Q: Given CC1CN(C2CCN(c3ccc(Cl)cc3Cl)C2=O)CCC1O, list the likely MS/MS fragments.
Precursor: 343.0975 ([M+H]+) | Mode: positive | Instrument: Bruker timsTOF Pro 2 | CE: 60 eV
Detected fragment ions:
s (30-100%) at m/z 82.0655, 173.9876.
m (5-30%) at m/z 138.0111, 171.9721, 188.0022, 227.9980.
w (0-5%) at m/z 94.0654, 96.0815, 97.0891, 98.0954, 110.9988, 124.1132, 136.1124, 164.0262, 186.9592.
